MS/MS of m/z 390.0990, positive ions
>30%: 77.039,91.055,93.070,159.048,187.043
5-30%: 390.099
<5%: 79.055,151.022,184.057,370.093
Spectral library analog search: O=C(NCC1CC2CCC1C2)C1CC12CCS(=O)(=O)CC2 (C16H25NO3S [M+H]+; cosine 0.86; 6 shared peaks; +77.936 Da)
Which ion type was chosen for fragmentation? [M+H]+
Top-ranked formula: C17H18F3NO4S
What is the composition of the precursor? C17H19F3NO4S+
Annotate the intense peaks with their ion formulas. 370.093 C17H18F2NO4S+; 187.043 C8H11O3S+; 159.048 C7H11O2S+; 93.070 C7H9+; 91.055 C7H7+; 77.039 C6H5+
How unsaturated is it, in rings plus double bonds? 8
Structural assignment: O=C(C1CC12CCS(=O)(=O)CC2)N1CCOc2ccc(C(F)(F)F)cc21
Instrument: Bruker timsTOF Pro 2
CE: stepped 20/40/60 eV
CCS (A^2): 180.9
